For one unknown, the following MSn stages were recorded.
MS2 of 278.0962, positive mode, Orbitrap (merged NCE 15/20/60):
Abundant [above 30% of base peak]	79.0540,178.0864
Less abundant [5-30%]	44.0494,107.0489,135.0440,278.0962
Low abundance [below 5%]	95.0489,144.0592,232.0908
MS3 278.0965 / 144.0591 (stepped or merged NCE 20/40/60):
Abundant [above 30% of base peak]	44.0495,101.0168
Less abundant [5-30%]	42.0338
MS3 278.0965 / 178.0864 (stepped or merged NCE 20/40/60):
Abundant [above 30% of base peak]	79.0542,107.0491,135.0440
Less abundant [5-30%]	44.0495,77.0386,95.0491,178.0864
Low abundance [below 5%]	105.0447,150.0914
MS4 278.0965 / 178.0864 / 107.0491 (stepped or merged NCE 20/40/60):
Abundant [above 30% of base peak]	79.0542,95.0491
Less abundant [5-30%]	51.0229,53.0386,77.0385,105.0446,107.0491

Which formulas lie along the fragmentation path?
C13H16N3O2S+, minus C8H6O2 gives C5H10N3S+
C13H16N3O2S+, minus C3H4N2S gives C10H12NO2+, minus C3H5NO gives C7H7O+
Which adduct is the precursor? [M+H]+. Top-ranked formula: C13H15N3O2S. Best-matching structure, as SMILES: Cc1nnc(CN(C)C(C(=O)O)c2ccccc2)s1.
